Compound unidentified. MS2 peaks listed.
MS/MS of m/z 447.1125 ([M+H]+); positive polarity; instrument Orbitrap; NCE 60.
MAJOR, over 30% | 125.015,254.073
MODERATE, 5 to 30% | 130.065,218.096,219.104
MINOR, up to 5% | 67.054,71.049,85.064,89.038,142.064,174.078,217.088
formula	C22H23ClN2O4S
smiles	O=C(Cn1cc(S(=O)(=O)Cc2ccccc2Cl)c2ccccc21)NCC1CCCO1
